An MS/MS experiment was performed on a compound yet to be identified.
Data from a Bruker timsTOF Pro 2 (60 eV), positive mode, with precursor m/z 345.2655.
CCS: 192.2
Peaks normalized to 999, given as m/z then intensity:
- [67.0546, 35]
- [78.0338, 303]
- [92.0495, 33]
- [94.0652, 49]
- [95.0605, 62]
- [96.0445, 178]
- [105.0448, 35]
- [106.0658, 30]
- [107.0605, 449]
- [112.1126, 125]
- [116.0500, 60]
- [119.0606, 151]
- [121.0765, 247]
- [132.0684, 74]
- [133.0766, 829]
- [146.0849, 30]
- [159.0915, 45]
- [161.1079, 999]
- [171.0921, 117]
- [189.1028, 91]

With [M+H]+ as the ion type, we get M = 345.2655 - 1.0073 = 344.2582.
A 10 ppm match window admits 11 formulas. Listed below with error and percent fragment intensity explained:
C17H33FN4O2 -1.5 ppm, 11%
C20H32N4O +1.8 ppm, 100%
C18H37N2O2P -3.0 ppm, 11%
C13H29FN10 +6.3 ppm, 39%
Fragment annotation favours C20H32N4O, with a +1.8 ppm error and RDBE of 7.
Annotated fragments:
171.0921 C11H11N2+, loss of C9H22N2O
161.1079 C10H13N2+, loss of C10H20N2O
133.0766 C8H9N2+, loss of C12H24N2O
121.0765 C7H9N2+, loss of C13H24N2O
119.0606 C7H7N2+, loss of C13H26N2O
112.1126 C7H14N+, loss of C13H19N3O
107.0605 C6H7N2+, loss of C14H26N2O
96.0445 C5H6NO+, loss of C15H27N3
78.0338 C5H4N+, loss of C15H29N3O
Verdict: dimethyl(2-{1-[1-(pyridin-2-yl)piperidine-3-carbonyl]piperidin-4-yl}ethyl)amine, formula C20H32N4O, SMILES CN(C)CCC1CCN(C(=O)C2CCCN(c3ccccn3)C2)CC1.
